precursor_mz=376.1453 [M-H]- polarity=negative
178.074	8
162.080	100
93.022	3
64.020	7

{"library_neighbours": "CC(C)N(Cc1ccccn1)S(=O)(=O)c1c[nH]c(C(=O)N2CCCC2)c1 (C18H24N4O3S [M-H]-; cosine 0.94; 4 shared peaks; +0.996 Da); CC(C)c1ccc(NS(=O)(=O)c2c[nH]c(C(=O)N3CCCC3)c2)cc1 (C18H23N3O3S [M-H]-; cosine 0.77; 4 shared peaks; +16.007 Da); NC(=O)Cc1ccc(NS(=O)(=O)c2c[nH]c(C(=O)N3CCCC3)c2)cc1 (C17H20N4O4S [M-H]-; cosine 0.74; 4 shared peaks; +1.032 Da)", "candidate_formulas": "C17H20F5N3O (-0.2 ppm), C17H23N5O3S (+1.1 ppm), C14H21F6N3O2 (-3.2 ppm), C9H22ClF2N9O3 (+6.2 ppm); 93 CHNOPSFCl formulas within 10 ppm", "formula": "C17H23N5O3S", "fragments": "64.020 C4H2N-", "groups": "amide; sulfonamide; pyrrolidine; imidazole", "smiles": "Cn1ccnc1CN(C1CC1)S(=O)(=O)c1c[nH]c(C(=O)N2CCCC2)c1", "instrument": "Bruker timsTOF Pro 2", "collision_energy": "60 eV", "ccs": "191.1"}
